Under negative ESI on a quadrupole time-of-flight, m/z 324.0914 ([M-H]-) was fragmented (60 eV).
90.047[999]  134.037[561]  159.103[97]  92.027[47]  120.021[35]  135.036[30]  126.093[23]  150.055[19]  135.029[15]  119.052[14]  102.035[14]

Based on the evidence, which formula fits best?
C15H19NO5S
Assign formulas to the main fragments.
134.037 C8H6O2-; 120.021 C7H4O2-; 92.027 C6H4O-; 90.047 C7H6-
Functional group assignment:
ester; amide; sulfone; methoxy; benzene ring
Compound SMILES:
COC(=O)c1ccc(S(=O)(=O)CC(=O)NC2CCCC2)cc1
